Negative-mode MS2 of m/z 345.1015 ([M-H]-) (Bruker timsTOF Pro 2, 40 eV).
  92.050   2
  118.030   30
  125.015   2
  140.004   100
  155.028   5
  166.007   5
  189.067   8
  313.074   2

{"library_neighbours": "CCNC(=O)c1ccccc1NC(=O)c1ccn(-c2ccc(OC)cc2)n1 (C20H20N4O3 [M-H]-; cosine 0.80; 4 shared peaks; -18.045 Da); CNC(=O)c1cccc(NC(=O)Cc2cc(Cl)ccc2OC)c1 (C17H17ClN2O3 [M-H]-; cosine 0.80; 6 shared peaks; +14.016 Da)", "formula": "C18H19ClN2O3", "precursor_ion": "C18H18ClN2O3-", "fragments": "189.067 C10H9N2O2-, 140.004 C7H5ClO-, 118.030 C7H4NO-", "groups": "amide; methoxy; benzene ring; aryl chloride", "smiles": "CCNC(=O)c1cccc(NC(=O)Cc2cc(Cl)ccc2OC)c1"}
